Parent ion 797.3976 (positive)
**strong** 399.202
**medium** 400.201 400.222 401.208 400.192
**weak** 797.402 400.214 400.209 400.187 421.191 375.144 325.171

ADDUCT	[2M+H]+
NEUTRAL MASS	398.1954
FORMULA	C21H26N4O4
INSTRUMENT	Bruker timsTOF Pro 2
COLLISION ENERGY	20 eV
CCS	280.9
